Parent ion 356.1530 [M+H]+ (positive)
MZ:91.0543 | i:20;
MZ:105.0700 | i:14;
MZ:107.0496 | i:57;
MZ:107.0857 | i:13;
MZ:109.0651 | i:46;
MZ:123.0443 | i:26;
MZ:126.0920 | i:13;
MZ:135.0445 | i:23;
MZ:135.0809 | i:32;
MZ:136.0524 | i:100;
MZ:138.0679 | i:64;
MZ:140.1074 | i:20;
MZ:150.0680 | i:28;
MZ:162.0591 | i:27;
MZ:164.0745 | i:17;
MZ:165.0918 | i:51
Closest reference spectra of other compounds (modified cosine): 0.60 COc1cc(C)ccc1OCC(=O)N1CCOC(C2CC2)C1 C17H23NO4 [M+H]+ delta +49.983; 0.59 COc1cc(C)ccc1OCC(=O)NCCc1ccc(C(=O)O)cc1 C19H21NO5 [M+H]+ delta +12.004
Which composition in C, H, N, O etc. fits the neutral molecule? C17H25NO5S
Which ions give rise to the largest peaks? 165.0918 C10H13O2+, 138.0679 C8H10O2+, 136.0524 C8H8O2+, 109.0651 C7H9O+, 107.0496 C7H7O+
Give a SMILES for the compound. CCN(C(=O)C(C)Oc1ccc(C)cc1OC)C1CCS(=O)(=O)C1
Which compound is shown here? N-(1,1-dioxo-1lambda6-thiolan-3-yl)-N-ethyl-2-(2-methoxy-4-methylphenoxy)propanamide
Which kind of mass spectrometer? Bruker timsTOF Pro 2
Collision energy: 40 eV
Collision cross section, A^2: 183.9
